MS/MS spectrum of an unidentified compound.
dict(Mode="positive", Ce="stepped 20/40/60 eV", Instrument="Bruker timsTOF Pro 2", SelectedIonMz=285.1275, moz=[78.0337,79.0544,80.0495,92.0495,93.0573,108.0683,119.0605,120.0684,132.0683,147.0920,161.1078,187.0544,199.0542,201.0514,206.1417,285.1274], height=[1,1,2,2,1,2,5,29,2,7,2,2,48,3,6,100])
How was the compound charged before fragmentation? [M+H]+. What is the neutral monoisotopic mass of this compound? 284.1195. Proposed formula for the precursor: C13H21N2O3S+. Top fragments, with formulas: 206.1417 C12H18N2O+, 199.0542 C8H11N2O2S+, 147.0920 C9H11N2+, 120.0684 C7H8N2+, 119.0605 C7H7N2+. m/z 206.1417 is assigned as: C12H18N2O+. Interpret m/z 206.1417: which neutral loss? CH3O2S. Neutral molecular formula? C13H20N2O3S. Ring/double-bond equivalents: 5. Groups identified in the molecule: aniline nitrogen, pyridine. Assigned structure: CN(CC1CCCOC1)c1ccc(S(C)(=O)=O)cn1. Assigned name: 5-methanesulfonyl-N-methyl-N-[(oxan-3-yl)methyl]pyridin-2-amine.
